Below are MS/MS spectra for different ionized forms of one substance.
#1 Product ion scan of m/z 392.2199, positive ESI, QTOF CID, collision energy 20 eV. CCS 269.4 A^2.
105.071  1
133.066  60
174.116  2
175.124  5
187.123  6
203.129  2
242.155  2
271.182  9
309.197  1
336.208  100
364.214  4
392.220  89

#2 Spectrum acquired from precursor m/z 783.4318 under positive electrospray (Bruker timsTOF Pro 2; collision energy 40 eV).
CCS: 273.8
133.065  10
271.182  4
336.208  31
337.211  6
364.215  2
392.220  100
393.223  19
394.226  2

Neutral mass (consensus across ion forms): 391.2126 from 392.2199 as [M+H]+, 391.2123 from 783.4318 as [2M+H]+
Q: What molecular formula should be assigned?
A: C21H25N7O
Q: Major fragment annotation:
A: from the [2M+H]+ precursor, 392.220 C21H26N7O+; 133.065 C9H9O+
Q: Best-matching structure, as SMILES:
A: O=C(NCC12CCCC1CN(c1ccc3nnnn3n1)C2)c1ccc(C)cc1C
